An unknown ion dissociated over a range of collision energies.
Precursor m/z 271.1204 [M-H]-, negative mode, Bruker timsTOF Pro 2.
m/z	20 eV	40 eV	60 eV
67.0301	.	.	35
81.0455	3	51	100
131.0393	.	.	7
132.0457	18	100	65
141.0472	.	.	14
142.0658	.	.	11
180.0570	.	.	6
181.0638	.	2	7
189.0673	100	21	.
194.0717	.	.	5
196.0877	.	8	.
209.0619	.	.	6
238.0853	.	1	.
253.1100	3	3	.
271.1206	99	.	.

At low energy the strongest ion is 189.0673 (C10H9N2O2-), but at high energy 81.0455 (C4H5N2-) outgrows it.
1. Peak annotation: 189.0673 C10H9N2O2-, 141.0472 C9H5N2-, 132.0457 C8H6NO-, 81.0455 C4H5N2-, 67.0301 C3H3N2-
2. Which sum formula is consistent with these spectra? C14H16N4O2
3. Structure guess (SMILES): CNC(=O)c1ccc(C)c(NC(=O)c2cncn2C)c1
